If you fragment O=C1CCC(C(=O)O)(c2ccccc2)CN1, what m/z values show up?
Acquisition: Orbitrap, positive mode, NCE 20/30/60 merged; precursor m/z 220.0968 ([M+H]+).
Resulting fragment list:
174.0913 100
220.0969 74
91.0539 37
55.0176 25
146.0599 9
117.0696 7
146.0963 7
129.0696 7
115.0539 6
103.0539 6
157.0646 5
185.0597 5
128.0617 4
143.0489 4
131.0853 3
163.0753 3
